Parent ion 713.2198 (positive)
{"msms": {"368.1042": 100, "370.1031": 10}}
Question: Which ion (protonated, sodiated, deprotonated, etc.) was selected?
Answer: [2M+Na]+
Question: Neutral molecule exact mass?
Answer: 345.1147
Question: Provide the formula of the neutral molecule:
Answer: C17H19N3O3S
Question: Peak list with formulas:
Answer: 368.1042 C17H19N3NaO3S+
Question: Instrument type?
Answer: Bruker timsTOF Pro 2
Question: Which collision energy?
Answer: 20/40/60 eV combined
Question: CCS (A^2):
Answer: 256.9
